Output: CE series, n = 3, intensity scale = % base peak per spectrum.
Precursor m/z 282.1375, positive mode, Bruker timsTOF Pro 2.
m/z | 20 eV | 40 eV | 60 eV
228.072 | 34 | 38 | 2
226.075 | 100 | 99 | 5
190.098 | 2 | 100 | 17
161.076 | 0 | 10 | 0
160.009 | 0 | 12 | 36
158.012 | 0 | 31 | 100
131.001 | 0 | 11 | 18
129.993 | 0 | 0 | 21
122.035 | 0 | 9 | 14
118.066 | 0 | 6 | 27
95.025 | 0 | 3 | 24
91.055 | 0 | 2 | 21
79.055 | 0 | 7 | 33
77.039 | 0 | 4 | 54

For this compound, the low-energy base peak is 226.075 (C10H13ClN3O+) and the high-energy base peak is 158.012 (C5H5ClN3O+).
What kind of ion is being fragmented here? [M+H]+
What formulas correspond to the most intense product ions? 226.075 C10H13ClN3O+, 190.098 C10H12N3O+, 158.012 C5H5ClN3O+, 131.001 C4H4ClN2O+, 129.993 C4H3ClN2O+, 122.035 C5H4N3O+, 95.025 C4H3N2O+, 79.055 C6H7+
From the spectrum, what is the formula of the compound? C14H20ClN3O
Candidate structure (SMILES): C=C1CCN(c2cnn(C(C)(C)C)c(=O)c2Cl)CC1
Title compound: 2-tert-butyl-4-chloro-5-(4-methylidenepiperidin-1-yl)-2,3-dihydropyridazin-3-one
